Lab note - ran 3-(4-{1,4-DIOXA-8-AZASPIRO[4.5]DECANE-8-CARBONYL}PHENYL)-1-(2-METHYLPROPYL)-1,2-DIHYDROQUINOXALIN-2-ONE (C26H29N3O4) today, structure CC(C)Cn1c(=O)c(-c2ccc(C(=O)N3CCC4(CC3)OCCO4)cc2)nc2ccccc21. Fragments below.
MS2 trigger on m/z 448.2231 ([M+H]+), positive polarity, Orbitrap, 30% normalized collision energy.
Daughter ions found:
**+++ (over 30%)** 83.0486 [C5H7O+] 305.1283 [C19H17N2O2+]
**++ (5 to 30%)** 127.0748 [C7H11O2+] 322.1548 [C19H20N3O2+] 448.2224 [C26H30N3O4+]
**+ (up to 5%)** 349.1543 386.1867 [C24H24N3O2+]
